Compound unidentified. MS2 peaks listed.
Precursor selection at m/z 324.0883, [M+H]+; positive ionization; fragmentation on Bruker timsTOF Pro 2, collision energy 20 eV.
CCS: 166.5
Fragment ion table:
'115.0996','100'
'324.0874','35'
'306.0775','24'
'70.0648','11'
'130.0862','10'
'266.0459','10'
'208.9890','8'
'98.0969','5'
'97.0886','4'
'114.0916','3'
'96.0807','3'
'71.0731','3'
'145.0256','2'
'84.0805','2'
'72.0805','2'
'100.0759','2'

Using [M+H]+, the arithmetic 324.0883 - 1.0073 gives 323.0810 Da for M.
Mass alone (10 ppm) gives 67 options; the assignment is C13H16F3NO3S, error +2.2 ppm, RDBE 5.
How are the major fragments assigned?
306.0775 C13H15F3NO2S+, loss of water (H2O)
266.0459 C10H11F3NO2S+, loss of C3H6O
208.9890 C7H4F3O2S+, loss of C6H13NO
115.0996 C6H13NO+, loss of C7H4F3O2S
114.0916 C6H12NO+, loss of C7H5F3O2S
98.0969 C6H12N+, loss of C7H5F3O3S
97.0886 C6H11N+, loss of C7H6F3O3S
70.0648 C4H8N+, loss of C9H9F3O3S
Fragment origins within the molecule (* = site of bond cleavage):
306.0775 *C(C)CN(CC(*)C)S(=O)(=O)c1ccc(C(F)(F)F)cc1
208.9890 *S(=O)(=O)c1ccc(C(F)(F)F)cc1
115.0996 *N1CC(C)OC(C)C1
114.0916 *N1CC(C)OC(C)C1
These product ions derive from C1C(C)OC(C)CN1S(=O)(=O)c1ccc(C(F)(F)F)cc1, molecular formula C13H16F3NO3S.
